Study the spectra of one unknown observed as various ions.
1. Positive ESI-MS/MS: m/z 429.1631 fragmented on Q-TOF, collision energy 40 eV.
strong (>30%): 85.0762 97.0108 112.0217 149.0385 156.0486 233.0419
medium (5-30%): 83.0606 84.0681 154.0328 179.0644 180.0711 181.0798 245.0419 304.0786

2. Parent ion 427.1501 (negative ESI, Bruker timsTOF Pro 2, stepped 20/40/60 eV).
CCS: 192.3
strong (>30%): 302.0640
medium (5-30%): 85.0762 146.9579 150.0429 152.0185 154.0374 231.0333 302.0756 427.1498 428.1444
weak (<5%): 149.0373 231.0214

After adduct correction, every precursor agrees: 428.1558 from 429.1631 as [M+H]+; 428.1574 from 427.1501 as [M-H]-.
1. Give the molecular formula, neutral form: C18H28N4O4S2
2. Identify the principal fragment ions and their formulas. from the [M-H]- precursor, 302.0640 C11H16N3O3S2-; 152.0185 C7H6NOS-; 146.9579 C4H3O2S2-; 85.0762 C4H9N2-
3. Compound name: N-cyclohexyl-4-{[5-(acetamidomethyl)thiophen-2-yl]sulfonyl}piperazine-1-carboxamide
4. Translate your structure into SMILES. CC(=O)NCc1ccc(S(=O)(=O)N2CCN(C(=O)NC3CCCCC3)CC2)s1
